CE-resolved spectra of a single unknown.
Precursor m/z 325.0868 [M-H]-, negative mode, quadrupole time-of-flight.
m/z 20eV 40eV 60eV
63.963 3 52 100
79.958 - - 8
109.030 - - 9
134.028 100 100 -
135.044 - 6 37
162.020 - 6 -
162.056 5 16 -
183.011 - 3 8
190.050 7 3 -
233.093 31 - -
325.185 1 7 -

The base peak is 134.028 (C4H8NO2S-) when the collision energy is low and 63.963 (O2S-) when it is high.
Q: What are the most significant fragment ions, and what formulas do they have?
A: 233.093 C12H13N2O3-; 162.056 C9H8NO2-; 135.044 C8H7O2-; 134.028 C4H8NO2S-; 63.963 O2S-
Q: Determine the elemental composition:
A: C14H18N2O5S
Q: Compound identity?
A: N-[(2,3-dihydro-1,4-benzodioxin-6-yl)methyl]-1,1-dioxo-1lambda6-thiomorpholine-4-carboxamide
Q: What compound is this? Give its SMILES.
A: O=C(NCc1ccc2c(c1)OCCO2)N1CCS(=O)(=O)CC1
